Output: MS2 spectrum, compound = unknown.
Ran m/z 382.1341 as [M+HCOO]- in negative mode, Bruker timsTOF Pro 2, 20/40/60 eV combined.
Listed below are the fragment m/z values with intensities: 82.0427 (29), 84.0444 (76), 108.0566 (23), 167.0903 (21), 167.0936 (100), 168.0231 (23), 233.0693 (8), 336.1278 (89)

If [M+HCOO]- is correct, the neutral compound is 382.1341 - 44.9982 = 337.1359 Da.
Of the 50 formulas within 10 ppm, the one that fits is C15H17F2N5O2 (+2.6 ppm, RDBE 9).
Breaking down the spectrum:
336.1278 C15H16F2N5O2-, loss of formic acid from the adduct (CH2O2)
167.0936 C7H11N4O-, loss of C9H7F2NO3
108.0566 C5H6N3-, loss of C11H12F2N2O4
84.0444 C4H6NO-, loss of C12H12F2N4O3
Suggested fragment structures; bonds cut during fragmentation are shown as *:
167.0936 *N1CCOC(c2nncn2C)C1
108.0566 *CC(*)c1nncn1C
84.0444 *C1CN(*)CCO1
Everything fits Cn1cnnc1C1CN(C(=O)NCc2cc(F)ccc2F)CCO1, a C15H17F2N5O2 molecule.
